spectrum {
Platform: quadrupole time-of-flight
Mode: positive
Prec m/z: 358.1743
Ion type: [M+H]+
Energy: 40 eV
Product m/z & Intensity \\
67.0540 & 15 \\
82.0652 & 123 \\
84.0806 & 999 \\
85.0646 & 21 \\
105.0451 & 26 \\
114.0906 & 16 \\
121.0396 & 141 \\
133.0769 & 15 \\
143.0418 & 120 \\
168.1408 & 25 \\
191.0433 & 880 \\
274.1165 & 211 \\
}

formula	C17H22F3N3O2
fragments	274.1165 C12H15F3N3O+; 191.0433 C7H6F3N2O+; 121.0396 C6H5N2O+; 84.0806 C5H10N+; 82.0652 C5H8N+
smiles	CCC(C)C(=O)N1CCC(N(C(=O)C(F)(F)F)c2cccnc2)CC1
